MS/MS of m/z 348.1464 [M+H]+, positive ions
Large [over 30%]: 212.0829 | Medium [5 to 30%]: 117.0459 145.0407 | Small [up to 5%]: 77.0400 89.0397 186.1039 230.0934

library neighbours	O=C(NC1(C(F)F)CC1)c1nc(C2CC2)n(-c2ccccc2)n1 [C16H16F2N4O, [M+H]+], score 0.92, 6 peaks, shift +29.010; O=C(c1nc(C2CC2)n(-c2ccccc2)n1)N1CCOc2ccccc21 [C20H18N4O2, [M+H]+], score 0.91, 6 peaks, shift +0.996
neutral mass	347.1382
formula	C19H17N5O2
diagnostic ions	77.0400 = phenyl
smiles	c1(-n2nc(C(=O)N3CCOc4ncccc43)nc2C2CC2)ccccc1
instrument	Bruker timsTOF Pro 2
collision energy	40 eV
ccs	189.7
